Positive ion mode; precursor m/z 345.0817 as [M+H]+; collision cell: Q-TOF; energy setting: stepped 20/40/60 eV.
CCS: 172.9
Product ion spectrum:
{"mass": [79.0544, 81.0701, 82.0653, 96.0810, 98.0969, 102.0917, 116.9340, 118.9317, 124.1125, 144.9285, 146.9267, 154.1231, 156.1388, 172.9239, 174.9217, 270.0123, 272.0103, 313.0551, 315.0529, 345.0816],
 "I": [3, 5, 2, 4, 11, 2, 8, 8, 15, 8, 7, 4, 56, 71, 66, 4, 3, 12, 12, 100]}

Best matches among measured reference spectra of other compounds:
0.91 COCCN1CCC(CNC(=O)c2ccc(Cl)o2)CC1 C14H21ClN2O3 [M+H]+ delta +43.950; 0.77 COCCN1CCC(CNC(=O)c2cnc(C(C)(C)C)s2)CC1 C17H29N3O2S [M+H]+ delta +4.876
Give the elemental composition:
C14H21BrN2O3
What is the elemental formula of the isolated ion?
C14H22BrN2O3+
SMILES:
COCCN1CCC(CNC(=O)c2coc(Br)c2)CC1
